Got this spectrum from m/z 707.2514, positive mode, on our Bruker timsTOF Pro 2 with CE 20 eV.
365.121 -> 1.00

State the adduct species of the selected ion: [2M+Na]+. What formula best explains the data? C15H17F3N4O2.
